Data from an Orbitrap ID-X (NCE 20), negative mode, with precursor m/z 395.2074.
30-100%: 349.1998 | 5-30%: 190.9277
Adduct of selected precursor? [M+HCOO]-. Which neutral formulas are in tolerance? C20H30O5 (-0.4 ppm), C14H31N4O4P (+2.6 ppm), C11H24F2N10O (-3.0 ppm), C17H31FO6 (-3.6 ppm); 14 CHNOPSFCl formulas within 5 ppm. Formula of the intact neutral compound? C20H30O5.
